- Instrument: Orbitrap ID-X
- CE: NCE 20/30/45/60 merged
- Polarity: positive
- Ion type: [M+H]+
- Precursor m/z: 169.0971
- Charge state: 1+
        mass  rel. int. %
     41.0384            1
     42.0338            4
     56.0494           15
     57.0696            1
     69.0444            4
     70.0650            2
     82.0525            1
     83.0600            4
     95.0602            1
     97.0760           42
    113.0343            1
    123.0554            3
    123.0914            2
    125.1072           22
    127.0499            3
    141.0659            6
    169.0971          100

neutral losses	C2H4 (ethylene) to 141.0659, CO2 (carbon dioxide) to 125.1072
formula	C8H12N2O2
smiles	CCn1nc(C)c(C(=O)O)c1C
